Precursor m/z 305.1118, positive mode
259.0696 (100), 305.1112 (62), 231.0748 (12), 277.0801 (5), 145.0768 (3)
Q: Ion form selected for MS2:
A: [M+H]+
Q: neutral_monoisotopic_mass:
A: 304.1035
Q: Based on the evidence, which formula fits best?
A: C13H15F3N2O3
Q: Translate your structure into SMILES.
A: CCOC(=O)c1cccnc1N1CCOC(C(F)(F)F)C1
Q: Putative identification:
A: ethyl 2-[2-(trifluoromethyl)morpholin-4-yl]pyridine-3-carboxylate
Q: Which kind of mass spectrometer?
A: Bruker timsTOF Pro 2
Q: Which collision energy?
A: 20 eV
Q: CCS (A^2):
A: 161.0
